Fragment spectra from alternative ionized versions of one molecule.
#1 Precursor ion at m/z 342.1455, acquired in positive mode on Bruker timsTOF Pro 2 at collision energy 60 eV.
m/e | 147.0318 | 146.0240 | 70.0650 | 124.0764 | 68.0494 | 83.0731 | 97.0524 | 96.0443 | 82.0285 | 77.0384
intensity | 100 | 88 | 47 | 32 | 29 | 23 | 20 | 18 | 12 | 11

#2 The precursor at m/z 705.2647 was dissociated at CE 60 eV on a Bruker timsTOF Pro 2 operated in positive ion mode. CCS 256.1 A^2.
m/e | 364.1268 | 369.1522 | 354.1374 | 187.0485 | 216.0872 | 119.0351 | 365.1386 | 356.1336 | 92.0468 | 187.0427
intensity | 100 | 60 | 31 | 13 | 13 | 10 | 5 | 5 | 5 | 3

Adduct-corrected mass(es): 341.1382 from 342.1455 as [M+H]+; 341.1377 from 705.2647 as [2M+Na]+.
Empirical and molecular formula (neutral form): C18H19N3O4
Peak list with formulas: from the [M+H]+ precursor, 147.0318 C8H5NO2+; 146.0240 C8H4NO2+; 124.0764 C7H10NO+; 70.0650 C4H8N+; 68.0494 C4H6N+
Tentative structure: C(#N)c1ccc(OCC(=O)N2CCCC2c2cc(C)no2)c(OC)c1
